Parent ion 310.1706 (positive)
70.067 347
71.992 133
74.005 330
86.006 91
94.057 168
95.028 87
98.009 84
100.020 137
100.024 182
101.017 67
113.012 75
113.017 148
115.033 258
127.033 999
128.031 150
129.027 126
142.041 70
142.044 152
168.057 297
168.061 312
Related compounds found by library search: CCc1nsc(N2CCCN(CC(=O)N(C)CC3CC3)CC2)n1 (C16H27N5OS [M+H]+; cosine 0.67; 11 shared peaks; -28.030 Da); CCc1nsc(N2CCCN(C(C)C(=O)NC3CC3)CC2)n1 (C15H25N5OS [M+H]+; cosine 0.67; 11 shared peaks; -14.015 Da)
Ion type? [M+H]+
Candidate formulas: C11H24FN5O2S (-0.5 ppm), C14H23N5OS (+3.2 ppm), C11H21F2N5O3 (+6.7 ppm), C18H25ClFN (-8.5 ppm); 21 CHNOPSFCl formulas within 10 ppm
What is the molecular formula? C14H23N5OS
Peak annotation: 168.061 C7H10N3S+; 142.044 C5H8N3S+; 127.033 C5H7N2S+; 113.017 C4H5N2S+; 70.067 C4H8N+
Which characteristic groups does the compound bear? amide, tertiary amine
In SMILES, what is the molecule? Cc1nsc(N2CCCN(CC(=O)NCC3CC3)CC2)n1
Instrument: Bruker timsTOF Pro 2
CE: 60 eV
Collision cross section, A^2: 171.0
